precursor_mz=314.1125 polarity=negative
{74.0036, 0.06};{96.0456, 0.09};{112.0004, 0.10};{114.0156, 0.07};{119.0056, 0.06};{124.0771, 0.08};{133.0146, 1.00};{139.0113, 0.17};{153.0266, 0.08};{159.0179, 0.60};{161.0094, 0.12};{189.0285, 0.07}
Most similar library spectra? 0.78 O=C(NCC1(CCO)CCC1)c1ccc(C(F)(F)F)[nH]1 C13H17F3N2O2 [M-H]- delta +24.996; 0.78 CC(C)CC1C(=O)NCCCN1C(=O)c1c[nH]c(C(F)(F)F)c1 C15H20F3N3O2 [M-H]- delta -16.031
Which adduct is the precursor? [M-H]-
What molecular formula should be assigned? C14H16F3N3O2
Note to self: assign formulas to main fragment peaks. 161.0094 C6H2F3NO-; 159.0179 C6H2F3N2-; 153.0266 C7H3F2N2-; 139.0113 C6HF2N2-; 133.0146 C5H2F3N-; 124.0771 C7H10NO-; 112.0004 C5F2N-; 96.0456 C5H6NO-
2D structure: O=C(NC1CN(C(=O)c2c[nH]c(C(F)(F)F)c2)C1)C1CCC1
What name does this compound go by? N-{1-[5-(trifluoromethyl)-1H-pyrrole-3-carbonyl]azetidin-3-yl}cyclobutanecarboxamide
MS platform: Bruker timsTOF Pro 2
CE: 60 eV
Collision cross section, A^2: 178.2
